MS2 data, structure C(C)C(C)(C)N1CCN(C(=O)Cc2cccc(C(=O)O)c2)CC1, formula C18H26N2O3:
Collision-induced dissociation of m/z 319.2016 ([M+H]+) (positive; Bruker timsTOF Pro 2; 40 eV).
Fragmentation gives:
M/Z:
85.0768 87.0924 135.0450 188.0717 206.0823 231.1139 232.1028 249.1242
rel_int:
93 999 751 83 127 151 67 62
ion:
[C4H9N2+] [C4H11N2+] [C8H7O2+] [C11H10NO2+] [C11H12NO3+] [C13H15N2O2+] - [C13H17N2O3+]
CCS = 173.9
